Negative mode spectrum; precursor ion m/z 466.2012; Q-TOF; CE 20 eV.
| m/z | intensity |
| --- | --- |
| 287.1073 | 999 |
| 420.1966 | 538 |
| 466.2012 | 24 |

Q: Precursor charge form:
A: [M+HCOO]-
Q: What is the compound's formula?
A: C21H31N3O4S
Q: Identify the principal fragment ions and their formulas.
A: 420.1966 C21H30N3O4S-; 287.1073 C12H19N2O4S-
Q: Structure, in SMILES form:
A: CCCS(=O)(=O)N1CCC(NC(=O)C2CC(=O)N(c3ccccc3CC)C2)CC1
